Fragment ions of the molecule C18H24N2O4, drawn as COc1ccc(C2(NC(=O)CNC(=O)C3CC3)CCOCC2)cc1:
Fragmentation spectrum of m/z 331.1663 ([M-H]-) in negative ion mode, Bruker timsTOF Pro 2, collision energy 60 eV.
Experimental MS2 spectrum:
84.0468: 0.16 "C4H6NO-"
93.0350: 0.12 "C6H5O-"
107.0511: 0.05 "C7H7O-"
118.0299: 0.53
120.0448: 0.09 "C7H6NO-"
134.0615: 1.00 "C8H8NO-"
141.0671: 0.07 "C6H9N2O2-"
145.0646: 0.07 "C10H9O-"
146.0616: 0.79 "C9H8NO-"
171.0557: 0.09 "C10H7N2O-"
192.1043: 0.07 "C11H14NO2-"
240.0927: 0.05 "C14H12N2O2-"
CCS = 186.9
